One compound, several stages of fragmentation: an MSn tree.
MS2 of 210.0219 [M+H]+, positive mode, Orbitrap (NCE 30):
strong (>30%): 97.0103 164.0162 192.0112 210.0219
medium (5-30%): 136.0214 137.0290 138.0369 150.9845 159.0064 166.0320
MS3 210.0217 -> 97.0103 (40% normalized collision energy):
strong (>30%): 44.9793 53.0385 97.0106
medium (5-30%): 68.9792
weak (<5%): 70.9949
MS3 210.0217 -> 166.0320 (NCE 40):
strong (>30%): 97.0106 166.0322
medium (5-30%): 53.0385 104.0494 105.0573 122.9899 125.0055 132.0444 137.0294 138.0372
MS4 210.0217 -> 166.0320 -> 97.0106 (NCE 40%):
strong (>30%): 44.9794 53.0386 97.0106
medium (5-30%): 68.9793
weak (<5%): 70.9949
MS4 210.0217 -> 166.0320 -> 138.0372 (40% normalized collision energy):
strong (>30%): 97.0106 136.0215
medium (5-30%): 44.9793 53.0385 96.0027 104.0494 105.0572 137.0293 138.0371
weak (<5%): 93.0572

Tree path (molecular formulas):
C9H8NO3S+ -(CO2)-> C8H8NOS+ -(CO)-> C7H8NS+
1. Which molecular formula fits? C9H7NO3S
2. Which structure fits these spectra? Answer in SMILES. o1cc(C(=O)O)cc1-c1csc(C)n1
